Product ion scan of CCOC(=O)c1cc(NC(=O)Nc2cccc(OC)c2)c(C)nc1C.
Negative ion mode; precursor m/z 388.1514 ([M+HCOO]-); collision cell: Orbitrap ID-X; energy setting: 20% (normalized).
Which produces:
{122.0605, 9} C7H8NO-
{193.0973, 100}
{342.1450, 25} C18H20N3O4-
